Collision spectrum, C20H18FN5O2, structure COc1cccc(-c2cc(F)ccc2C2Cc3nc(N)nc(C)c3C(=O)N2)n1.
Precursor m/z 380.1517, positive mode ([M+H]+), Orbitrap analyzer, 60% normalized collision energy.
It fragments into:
mass/charge & abundance & assignment \\
81.045 & 139 &  \\
150.066 & 705 & C7H8N3O+ \\
186.072 & 162 & C12H9FN+ \\
200.051 & 299 & C12H7FNO+ \\
214.067 & 371 & C13H9FNO+ \\
261.083 & 999 &  \\
303.104 & 174 & C18H12FN4+ \\
305.085 & 112 &  \\
319.099 & 186 & C18H12FN4O+ \\
331.099 & 118 & C19H12FN4O+ \\
